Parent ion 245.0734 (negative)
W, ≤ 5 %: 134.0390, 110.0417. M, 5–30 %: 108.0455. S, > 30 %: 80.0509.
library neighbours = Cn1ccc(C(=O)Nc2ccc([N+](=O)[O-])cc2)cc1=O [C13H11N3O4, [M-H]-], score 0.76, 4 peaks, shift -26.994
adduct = [M-H]-
candidate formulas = C13H11FN2O2 (+0.9 ppm), C12H16ClFO2 (-6.5 ppm), C13H14N2OS (-8.2 ppm); 21 CHNOPSFCl formulas within 10 ppm
formula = C13H11FN2O2
fragments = 110.0417 C6H5FN-, 108.0455 C6H6NO-, 80.0509 C5H6N-
smiles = Cn1ccc(C(=O)Nc2ccc(F)cc2)cc1=O
instrument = Bruker timsTOF Pro 2
collision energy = 60 eV
ccs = 155.2
